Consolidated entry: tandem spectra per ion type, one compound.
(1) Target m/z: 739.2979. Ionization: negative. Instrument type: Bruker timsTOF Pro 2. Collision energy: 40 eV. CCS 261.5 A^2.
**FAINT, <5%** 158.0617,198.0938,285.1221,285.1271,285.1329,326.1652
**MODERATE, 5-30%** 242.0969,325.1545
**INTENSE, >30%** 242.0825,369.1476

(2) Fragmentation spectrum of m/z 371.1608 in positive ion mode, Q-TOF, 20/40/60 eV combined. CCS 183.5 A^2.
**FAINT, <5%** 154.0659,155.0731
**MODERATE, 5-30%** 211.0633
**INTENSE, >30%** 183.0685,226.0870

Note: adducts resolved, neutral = 370.1526 from 739.2979 as [2M-H]-; 370.1535 from 371.1608 as [M+H]+.
- What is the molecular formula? C20H22N2O5
- Formula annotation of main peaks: from the [2M-H]- precursor, 369.1476 C20H21N2O5-; 325.1545 C19H21N2O3-
- 2D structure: COc1cccc(Nc2ccccc2C(=O)N2CCOC(CC(=O)O)C2)c1
